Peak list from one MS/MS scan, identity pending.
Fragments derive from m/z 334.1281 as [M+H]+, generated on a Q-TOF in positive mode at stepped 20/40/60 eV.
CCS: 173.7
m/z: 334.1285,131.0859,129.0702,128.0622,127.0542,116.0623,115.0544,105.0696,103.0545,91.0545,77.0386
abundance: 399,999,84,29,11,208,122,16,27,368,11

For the [M+H]+ case the neutral comes to 334.1281 - 1.0073 = 333.1208 Da.
Mass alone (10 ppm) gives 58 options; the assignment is C16H14F3N5, error +2.1 ppm, RDBE 11.
Peak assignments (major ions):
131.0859 C10H11+, loss of C6H4F3N5
129.0702 C10H9+, loss of C6H6F3N5
115.0544 C9H7+, loss of C7H8F3N5
91.0545 C7H7+, loss of C9H8F3N5; benzyl/tropylium
Cleaved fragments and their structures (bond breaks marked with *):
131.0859 *Cc1ccc(C2CC2)cc1
129.0702 *Cc1ccc(C2CC2)cc1
115.0544 *c1ccc(C2CC2)cc1
91.0545 *Cc1ccc(*)cc1
Pretty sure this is FC(F)(F)c1nc(NCc2ccc(C3CC3)cc2)c2nc[nH]c2n1 - formula checks out as C16H14F3N5.
